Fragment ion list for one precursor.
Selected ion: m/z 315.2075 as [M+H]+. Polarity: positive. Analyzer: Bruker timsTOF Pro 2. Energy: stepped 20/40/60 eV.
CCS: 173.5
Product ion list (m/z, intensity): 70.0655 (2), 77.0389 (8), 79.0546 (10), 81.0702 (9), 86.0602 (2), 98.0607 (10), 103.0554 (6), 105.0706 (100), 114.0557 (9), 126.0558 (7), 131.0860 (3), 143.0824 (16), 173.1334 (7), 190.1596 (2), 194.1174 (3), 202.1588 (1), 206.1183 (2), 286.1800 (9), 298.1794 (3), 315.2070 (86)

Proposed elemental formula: C19H26N2O2. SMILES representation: Cc1cccc(C2(CNC(=O)C3CCC(=O)NC3)CCCC2)c1.
